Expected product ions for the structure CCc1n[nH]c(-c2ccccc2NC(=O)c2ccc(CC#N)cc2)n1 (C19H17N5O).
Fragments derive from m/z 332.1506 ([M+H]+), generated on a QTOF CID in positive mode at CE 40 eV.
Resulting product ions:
89.0389, 66; 116.0499, 422; 144.0449, 1000; 244.0875, 39; 286.1096, 63; 287.1301, 29; 314.1409, 46
